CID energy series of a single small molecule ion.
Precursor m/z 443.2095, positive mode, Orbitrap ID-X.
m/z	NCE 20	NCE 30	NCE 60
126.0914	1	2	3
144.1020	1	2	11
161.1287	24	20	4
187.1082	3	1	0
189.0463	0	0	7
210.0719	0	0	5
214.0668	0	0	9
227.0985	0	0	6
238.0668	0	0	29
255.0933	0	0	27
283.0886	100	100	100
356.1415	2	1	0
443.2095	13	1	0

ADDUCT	[M+H]+
FRAGMENTS	283.0886 C16H12FN2O2+, 255.0933 C15H12FN2O+, 238.0668 C15H9FNO+, 161.1287 C7H17N2O2+, 144.1020 C7H14NO2+
FORMULA	C23H27FN4O4
SMILES	Cc1[nH]c(C=C2C(=O)Nc3ccc(F)cc32)c(C)c1C(=O)NCC(O)CN1CCOCC1
